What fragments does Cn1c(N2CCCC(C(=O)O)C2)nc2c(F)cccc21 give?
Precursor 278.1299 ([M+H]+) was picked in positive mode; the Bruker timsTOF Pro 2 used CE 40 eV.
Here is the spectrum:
# tall (above 30% of base peak)
167.0622,204.0937 [C11H11FN3+]
# medium (5-30%)
178.0783 [C9H9FN3+],260.1200 [C14H15FN3O+],94.0655 [C6H8N+],242.1092 [C14H13FN3+],67.0545 [C5H7+],232.1248 [C13H15FN3+],202.0783 [C11H9FN3+],150.0594 [C8H7FN2+]
CCS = 157.3
